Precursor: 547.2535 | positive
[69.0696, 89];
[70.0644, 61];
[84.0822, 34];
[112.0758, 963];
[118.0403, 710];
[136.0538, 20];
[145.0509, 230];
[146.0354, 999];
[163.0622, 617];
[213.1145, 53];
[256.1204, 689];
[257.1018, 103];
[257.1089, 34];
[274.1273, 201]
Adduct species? [2M+H]+
exact_mass_neutral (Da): 273.1226
What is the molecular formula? C13H15N5O2
Key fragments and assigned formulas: 256.1204 C13H14N5O+, 163.0622 C7H7N4O+, 146.0354 C7H4N3O+, 118.0403 C6H4N3+, 112.0758 C6H10NO+
Structure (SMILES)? CC1NC(=O)CCC1NC(=O)c1ccc2nc[nH]c2n1
Name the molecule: N-(2-methyl-6-oxopiperidin-3-yl)-3H-imidazo[4,5-b]pyridine-5-carboxamide
Which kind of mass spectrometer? Bruker timsTOF Pro 2
Which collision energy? 60 eV
Collision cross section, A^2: 224.4
